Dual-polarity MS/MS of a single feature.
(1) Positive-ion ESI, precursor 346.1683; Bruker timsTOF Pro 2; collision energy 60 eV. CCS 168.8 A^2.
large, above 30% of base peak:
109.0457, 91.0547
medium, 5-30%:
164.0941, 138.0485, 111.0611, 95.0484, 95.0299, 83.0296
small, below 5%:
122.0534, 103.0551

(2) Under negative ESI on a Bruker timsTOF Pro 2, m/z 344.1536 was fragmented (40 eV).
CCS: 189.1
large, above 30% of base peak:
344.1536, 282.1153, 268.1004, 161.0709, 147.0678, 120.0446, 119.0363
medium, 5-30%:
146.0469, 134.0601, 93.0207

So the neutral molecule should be 345.1610 from 346.1683 as [M+H]+; 345.1609 from 344.1536 as [M-H]-.
Molecular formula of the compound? C17H20FN5O2. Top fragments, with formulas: from the [M+H]+ precursor, 122.0534 C8H7F+; 111.0611 C7H8F+; 109.0457 C7H6F+; 95.0299 C6H4F+; 91.0547 C7H7+. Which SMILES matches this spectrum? Cc1nc2ncnn2c(NCc2ccc(COCCO)c(F)c2)c1C.
